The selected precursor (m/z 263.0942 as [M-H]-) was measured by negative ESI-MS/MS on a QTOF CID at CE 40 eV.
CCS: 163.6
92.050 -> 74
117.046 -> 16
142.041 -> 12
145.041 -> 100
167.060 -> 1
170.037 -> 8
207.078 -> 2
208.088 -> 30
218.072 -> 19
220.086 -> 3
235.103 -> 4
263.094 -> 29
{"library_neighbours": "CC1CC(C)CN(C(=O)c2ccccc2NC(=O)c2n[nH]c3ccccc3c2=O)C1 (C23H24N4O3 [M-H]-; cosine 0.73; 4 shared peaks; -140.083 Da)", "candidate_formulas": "C9H17ClF4N2 (-0.6 ppm), C15H12N4O (+1.4 ppm), C12H13FN4O2 (-2.9 ppm), C11H20O5S (-6.3 ppm), C9H17ClN4O3 (+9.7 ppm); 21 CHNOPSFCl formulas within 10 ppm", "formula": "C15H12N4O", "smiles": "Cc1cncc(C(=O)Nc2cnc3ccccc3n2)c1"}
